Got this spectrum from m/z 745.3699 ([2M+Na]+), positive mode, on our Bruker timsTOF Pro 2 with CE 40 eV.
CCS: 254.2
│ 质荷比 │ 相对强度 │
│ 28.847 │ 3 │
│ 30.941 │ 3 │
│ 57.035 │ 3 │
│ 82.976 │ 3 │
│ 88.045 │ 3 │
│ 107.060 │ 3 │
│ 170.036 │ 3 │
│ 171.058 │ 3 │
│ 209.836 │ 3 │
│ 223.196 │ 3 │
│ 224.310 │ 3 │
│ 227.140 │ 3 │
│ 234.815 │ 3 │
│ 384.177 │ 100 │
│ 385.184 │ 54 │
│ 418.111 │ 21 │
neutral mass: 361.1889
formula: C20H27NO5
smiles: COc1cc(C2(C(=O)N3CCOC(CC(=O)O)C3)CCCC2)ccc1C
